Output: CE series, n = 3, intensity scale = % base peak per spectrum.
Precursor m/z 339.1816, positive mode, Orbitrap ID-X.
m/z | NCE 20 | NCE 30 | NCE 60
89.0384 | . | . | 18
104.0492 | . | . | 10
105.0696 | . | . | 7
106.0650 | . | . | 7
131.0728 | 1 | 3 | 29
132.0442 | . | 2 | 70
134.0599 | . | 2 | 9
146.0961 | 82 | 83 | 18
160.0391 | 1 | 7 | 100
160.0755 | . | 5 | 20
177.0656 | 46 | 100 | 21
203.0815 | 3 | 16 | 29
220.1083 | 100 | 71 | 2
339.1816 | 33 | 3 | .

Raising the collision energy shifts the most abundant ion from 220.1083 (C11H14N3O2+) to 160.0391 (C9H6NO2+).
1. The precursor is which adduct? [M+H]+
2. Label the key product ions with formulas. 220.1083 C11H14N3O2+, 203.0815 C11H11N2O2+, 177.0656 C9H9N2O2+, 160.0755 C10H10NO+, 160.0391 C9H6NO2+, 146.0961 C10H12N+, 132.0442 C8H6NO+, 131.0728 C9H9N+
3. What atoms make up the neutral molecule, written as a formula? C19H22N4O2
4. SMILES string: c1cc(C(=O)N2CCN(C)c3ccccc3C2)ccc1CNC(N)=O
